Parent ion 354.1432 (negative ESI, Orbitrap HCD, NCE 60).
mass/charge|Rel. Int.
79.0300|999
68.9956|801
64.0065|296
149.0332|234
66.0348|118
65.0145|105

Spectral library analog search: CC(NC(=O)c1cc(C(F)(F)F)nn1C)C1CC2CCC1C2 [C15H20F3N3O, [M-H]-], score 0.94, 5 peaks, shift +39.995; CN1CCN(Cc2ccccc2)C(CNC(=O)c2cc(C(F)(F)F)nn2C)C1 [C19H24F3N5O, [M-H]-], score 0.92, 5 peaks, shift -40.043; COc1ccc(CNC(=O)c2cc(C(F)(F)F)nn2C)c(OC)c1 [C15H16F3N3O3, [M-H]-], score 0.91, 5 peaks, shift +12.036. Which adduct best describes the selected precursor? [M-H]-. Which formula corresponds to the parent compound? C17H20F3N3O2. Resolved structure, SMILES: COc1ccc(C(C)(C)C)cc1NC(=O)c1cc(C(F)(F)F)nn1C.
